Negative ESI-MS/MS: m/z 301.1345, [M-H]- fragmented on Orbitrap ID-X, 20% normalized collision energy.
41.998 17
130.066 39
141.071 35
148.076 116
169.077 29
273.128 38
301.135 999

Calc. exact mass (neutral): 302.1419
State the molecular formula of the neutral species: C20H18N2O
Candidate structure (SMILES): O=C(CCc1ccccc1)NN=Cc1cccc2ccccc12
Common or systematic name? N'-(1-naphthylmethylene)-3-phenylpropanohydrazide
